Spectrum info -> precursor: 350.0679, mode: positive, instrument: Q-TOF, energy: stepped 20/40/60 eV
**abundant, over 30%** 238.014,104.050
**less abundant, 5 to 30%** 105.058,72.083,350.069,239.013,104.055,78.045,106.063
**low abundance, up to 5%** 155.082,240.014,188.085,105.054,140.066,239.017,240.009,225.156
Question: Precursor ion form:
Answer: [M+H-NH3]+
Question: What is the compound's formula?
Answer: C14H17F3N2O4S
Question: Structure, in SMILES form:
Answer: NC(=O)C1(CNc2ccccc2S(=O)(=O)C(F)(F)F)CCOCC1
